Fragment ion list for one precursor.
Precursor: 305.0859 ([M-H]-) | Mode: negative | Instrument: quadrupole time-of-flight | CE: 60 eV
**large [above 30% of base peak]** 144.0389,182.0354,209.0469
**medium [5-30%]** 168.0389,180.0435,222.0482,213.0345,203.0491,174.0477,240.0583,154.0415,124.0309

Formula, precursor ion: C14H11F2N4O2-
Label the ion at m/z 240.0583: C13H7FN3O-
Loss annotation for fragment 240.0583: CH4FNO
Formula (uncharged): C14H12F2N4O2
Structural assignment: CC1Oc2ccc(Nc3cc(C(F)F)ncn3)cc2NC1=O
